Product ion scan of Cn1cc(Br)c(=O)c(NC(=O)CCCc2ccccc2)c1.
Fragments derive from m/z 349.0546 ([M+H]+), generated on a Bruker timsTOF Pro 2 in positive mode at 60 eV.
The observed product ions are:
91.055: 37 / 95.061: 16 / 96.069: 12 / 97.053: 11 / 124.064: 97 / 128.062: 11 / 187.959: 9 / 202.982: 100
